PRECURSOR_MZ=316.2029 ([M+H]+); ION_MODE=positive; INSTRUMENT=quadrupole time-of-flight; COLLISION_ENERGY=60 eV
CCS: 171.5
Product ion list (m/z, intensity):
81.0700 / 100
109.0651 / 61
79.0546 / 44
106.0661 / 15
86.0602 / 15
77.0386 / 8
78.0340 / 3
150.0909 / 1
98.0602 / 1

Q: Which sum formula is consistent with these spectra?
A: C18H25N3O2
Q: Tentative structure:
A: O=C(NCCc1ccccn1)C1CCCCC1N1CCCC1=O
